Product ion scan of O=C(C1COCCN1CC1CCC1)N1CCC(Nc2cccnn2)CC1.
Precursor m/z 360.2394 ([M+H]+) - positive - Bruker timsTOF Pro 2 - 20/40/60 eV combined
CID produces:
86.0609:190[C4H8NO+] 154.1231:999[C9H16NO+] 179.1298:70[C9H15N4+] 360.2400:540[C19H30N5O2+]
